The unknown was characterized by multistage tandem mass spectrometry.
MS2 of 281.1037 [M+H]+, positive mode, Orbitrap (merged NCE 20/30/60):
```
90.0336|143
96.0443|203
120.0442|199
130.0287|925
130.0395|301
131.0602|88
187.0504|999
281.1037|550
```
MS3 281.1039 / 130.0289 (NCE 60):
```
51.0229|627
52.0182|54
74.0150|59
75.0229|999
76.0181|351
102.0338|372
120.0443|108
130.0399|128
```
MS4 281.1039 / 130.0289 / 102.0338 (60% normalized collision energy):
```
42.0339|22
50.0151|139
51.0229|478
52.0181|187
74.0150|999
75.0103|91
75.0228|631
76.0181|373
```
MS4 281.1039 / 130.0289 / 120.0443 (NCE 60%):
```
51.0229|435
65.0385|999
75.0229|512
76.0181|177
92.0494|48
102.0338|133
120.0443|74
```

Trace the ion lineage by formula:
C15H13N4O2+, minus C7H9N3O gives C8H4NO+, minus CO gives C7H4N+
{"formula": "C15H12N4O2", "smiles": "Cc1noc(-c2ccccc2C(=O)Nc2ccncc2)n1"}
